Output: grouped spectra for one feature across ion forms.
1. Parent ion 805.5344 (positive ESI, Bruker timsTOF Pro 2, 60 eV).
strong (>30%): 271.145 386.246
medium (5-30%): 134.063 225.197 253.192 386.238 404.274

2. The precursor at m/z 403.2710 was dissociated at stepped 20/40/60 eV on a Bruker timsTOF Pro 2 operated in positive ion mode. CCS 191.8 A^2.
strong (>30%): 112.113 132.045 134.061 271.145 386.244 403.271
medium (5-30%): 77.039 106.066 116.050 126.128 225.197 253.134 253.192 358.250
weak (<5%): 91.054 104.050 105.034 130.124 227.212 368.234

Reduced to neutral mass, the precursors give 402.2636 from 805.5344 as [2M+H]+; 402.2637 from 403.2710 as [M+H]+.
formula	C22H34N4O3
fragments	from the [M+H]+ precursor, 386.244 C22H32N3O3+; 271.145 C16H19N2O2+; 134.061 C8H8NO+; 132.045 C8H6NO+; 112.113 C7H14N+
smiles	CC1CN(CCC2CCN(C(=O)CNc3ccccc3C(N)=O)CC2)CC(C)O1
name	2-[(2-{4-[2-(2,6-dimethylmorpholin-4-yl)ethyl]piperidin-1-yl}-2-oxoethyl)amino]benzamide
